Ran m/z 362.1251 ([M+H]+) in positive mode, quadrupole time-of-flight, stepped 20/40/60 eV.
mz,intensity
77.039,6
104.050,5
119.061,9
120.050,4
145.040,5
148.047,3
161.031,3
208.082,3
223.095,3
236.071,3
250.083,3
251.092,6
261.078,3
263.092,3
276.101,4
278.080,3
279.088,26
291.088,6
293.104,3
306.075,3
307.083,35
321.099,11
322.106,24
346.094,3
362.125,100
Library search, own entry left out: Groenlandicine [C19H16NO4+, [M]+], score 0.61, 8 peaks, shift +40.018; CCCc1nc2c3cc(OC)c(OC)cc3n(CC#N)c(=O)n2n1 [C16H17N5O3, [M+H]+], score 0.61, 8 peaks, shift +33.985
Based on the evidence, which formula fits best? C19H15N5O3
Give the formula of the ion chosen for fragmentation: C19H16N5O3+
Interpreted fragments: 322.106 C17H14N4O3+; 321.099 C17H13N4O3+; 307.083 C16H11N4O3+; 291.088 C16H11N4O2+; 279.088 C15H11N4O2+
Which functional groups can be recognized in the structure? methoxy, nitrile, benzene ring, pyrimidine
Structure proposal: COc1cc2c(cc1OC)n(CC#N)c(=O)n1nc(-c3ccccc3)nc21
